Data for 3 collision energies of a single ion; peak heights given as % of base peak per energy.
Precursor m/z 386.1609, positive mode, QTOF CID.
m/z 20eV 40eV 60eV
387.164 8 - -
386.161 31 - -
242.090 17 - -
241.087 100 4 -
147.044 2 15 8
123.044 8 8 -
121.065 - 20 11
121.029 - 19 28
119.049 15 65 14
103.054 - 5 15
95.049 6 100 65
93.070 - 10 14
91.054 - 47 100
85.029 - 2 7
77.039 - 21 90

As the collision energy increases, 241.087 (C15H13O3+) gives way to 91.054 (C7H7+) as the dominant ion.
Which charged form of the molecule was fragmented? [M+H]+. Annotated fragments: 241.087 C15H13O3+, 147.044 C9H7O2+, 121.065 C8H9O+, 121.029 C7H5O2+, 119.049 C8H7O+, 103.054 C8H7+, 95.049 C6H7O+, 93.070 C7H9+. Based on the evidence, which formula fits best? C21H23NO6. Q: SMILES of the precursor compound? O=C(O)CC1CN(C(=O)c2ccccc2OCCOc2ccccc2)CCO1.
